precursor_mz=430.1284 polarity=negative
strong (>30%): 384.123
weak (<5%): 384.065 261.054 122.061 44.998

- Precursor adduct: [M+HCOO]-
- Monoisotopic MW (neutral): 385.1306
- What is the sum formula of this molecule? C19H20ClN5O2
- Formula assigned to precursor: C20H21ClN5O4-
- Functional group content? amide, methoxy, benzene ring, pyridine, piperidine, aryl chloride
- Connectivity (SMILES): COc1cccc(NC(=O)C2CCN(c3nnc4c(Cl)cccn34)CC2)c1
- Substance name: 1-{8-CHLORO-[1,2,4]TRIAZOLO[4,3-A]PYRIDIN-3-YL}-N-(3-METHOXYPHENYL)PIPERIDINE-4-CARBOXAMIDE
- MS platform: Orbitrap ID-X
- Collision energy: NCE 20%
